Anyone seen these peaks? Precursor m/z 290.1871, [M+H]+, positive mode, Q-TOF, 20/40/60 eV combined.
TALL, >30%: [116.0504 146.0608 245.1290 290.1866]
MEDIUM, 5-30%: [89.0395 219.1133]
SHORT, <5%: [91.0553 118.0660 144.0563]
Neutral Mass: 289.1790
Formula: C16H23N3O2
Smiles: COc1ccc(C#N)cc1CN1CCOC(CN(C)C)C1
